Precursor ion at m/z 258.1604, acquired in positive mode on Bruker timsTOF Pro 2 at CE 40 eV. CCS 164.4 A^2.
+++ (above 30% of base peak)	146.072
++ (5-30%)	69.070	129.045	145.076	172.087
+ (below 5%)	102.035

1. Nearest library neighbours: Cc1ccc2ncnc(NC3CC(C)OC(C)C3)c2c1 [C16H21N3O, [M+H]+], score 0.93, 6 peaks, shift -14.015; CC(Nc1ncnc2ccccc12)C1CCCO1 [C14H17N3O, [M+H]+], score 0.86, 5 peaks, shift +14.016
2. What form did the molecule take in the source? [M+H]+
3. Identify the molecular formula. C15H19N3O
4. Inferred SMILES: CC1CC(Nc2ncnc3ccccc23)CC(C)O1
